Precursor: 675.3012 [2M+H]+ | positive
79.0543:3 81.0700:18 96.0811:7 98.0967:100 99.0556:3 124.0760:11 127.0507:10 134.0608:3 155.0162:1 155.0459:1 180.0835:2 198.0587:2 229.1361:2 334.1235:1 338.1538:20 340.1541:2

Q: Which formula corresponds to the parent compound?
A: C16H23N3O3S
Q: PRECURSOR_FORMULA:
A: C32H47N6O6S2+
Q: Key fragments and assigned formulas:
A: 124.0760 C7H10NO+, 98.0967 C6H12N+, 81.0700 C6H9+
Q: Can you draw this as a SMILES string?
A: c1c(CNC(=O)N2CC3CCC3C2)cccc1S(=O)(=O)NCC
Q: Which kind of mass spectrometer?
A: Bruker timsTOF Pro 2
Q: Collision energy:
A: 60 eV
Q: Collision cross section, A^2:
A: 245.0
